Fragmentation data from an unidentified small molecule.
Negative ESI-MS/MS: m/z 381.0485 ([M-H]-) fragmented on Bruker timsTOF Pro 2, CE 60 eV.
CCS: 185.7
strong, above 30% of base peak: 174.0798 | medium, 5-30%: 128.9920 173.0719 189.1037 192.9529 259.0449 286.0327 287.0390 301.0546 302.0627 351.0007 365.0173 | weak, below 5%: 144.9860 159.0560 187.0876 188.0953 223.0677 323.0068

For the [M-H]- case the neutral comes to 381.0485 + 1.0073 = 382.0558 Da.
10 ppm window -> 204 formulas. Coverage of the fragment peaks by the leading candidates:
C18H14N4O2S2 -0.1 ppm, 100%
C10H16ClFN8OS2 -0.9 ppm, 100%
C17H16ClFN2O3S +0.9 ppm, 100%
C16H16FN2O4PS +1.4 ppm, 100%
C13H17F2N2O5PS -1.6 ppm, 100%
Fragment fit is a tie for C17H16ClFN2O3S and C18H14N4O2S2. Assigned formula C17H16ClFN2O3S (+0.9 ppm, RDBE 10).
Assigned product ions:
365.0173 C16H11ClFN2O3S-, loss of CH4
351.0007 C15H9ClFN2O3S-, loss of C2H6
302.0627 C16H13FNO2S-, loss of CH2ClNO
286.0327 C15H9FNO2S-, loss of C2H6ClNO
192.9529 C6H3ClFO2S-, loss of C11H12N2O
189.1037 C11H13N2O-, loss of C6H2ClFO2S
174.0798 C10H10N2O-, loss of C7H5ClFO2S
173.0719 C10H9N2O-, loss of C7H6ClFO2S
128.9920 C6H3ClF-, loss of C11H12N2O3S
Here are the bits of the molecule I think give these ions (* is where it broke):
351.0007 *C1CC(=O)N(*)c2ccc(NS(=O)(=O)c3cc(F)cc(Cl)c3)cc21
192.9529 *S(=O)(=O)c1cc(F)cc(Cl)c1
189.1037 *Nc1ccc2c(c1)C(C)CC(=O)N2C
128.9920 *c1cc(F)cc(Cl)c1
Best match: CC1CC(=O)N(C)c2ccc(NS(=O)(=O)c3cc(F)cc(Cl)c3)cc21 [C17H16ClFN2O3S]
